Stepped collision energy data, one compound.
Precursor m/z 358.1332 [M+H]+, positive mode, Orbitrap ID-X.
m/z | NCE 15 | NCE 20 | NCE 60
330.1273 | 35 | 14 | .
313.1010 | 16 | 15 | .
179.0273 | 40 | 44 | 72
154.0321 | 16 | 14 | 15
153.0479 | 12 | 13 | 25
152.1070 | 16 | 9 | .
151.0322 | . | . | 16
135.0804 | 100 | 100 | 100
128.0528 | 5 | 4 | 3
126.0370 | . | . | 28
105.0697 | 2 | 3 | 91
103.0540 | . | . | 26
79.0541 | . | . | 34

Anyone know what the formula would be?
C17H19N5O2S
SMILES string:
COc1ccc(CCNC(=O)c2c(-n3cnnn3)sc(C)c2C)cc1
